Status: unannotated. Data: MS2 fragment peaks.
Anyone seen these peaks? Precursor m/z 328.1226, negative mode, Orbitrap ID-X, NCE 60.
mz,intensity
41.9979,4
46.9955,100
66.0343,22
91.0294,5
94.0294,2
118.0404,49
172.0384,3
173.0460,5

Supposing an [M-H]- ion, M works out to 328.1226 + 1.0073 = 329.1299 Da.
My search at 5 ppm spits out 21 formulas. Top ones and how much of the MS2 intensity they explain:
C13H25F2NO2S2 +1.2 ppm, 71%
C12H24FNO6S -2.9 ppm, 71%
C16H19N5OS -3.5 ppm, 100%
C9H24N5O4PS +3.7 ppm, 69%
C16H24FNOS2 +4.7 ppm, 71%
The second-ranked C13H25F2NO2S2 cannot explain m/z 118.0404, whereas C16H19N5OS assigns it as C6H4N3-.
The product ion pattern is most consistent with C16H19N5OS (mass error -3.5 ppm, RDBE 10).
The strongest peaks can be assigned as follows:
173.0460 C8H5N4O-, loss of C8H13NS
118.0404 C6H4N3-, loss of C10H14N2OS
91.0294 C5H3N2-, loss of C11H15N3OS
66.0343 C4H4N-, loss of C12H14N4OS
46.9955 CH3S-, loss of C15H15N5O
41.9979 CNO-, loss of C15H18N4S; cyanate
The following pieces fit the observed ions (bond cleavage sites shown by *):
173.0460 *C(=O)NCc1nnc2ccccn12
118.0404 *c1nnc2ccccn12
66.0343 *n1cccc1
In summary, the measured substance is CSCCC(C(=O)NCc1nnc2ccccn12)n1cccc1, of composition C16H19N5OS.
